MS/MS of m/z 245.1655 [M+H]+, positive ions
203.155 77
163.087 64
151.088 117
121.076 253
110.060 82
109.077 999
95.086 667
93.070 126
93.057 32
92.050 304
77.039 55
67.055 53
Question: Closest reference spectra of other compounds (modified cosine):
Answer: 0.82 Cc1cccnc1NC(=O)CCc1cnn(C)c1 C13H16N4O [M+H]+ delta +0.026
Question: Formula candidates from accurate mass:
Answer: C15H20N2O (+2.7 ppm), C13H25O2P (-4.1 ppm), C10H20F4N2 (+8.0 ppm); 6 CHNOPSFCl formulas within 10 ppm
Question: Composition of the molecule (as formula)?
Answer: C15H20N2O
Question: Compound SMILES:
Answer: CC(=O)Nc1cccc(NC2CCCC3CC32)c1
Question: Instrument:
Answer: Bruker timsTOF Pro 2
Question: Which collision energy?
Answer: 40 eV
Question: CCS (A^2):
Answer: 225.9
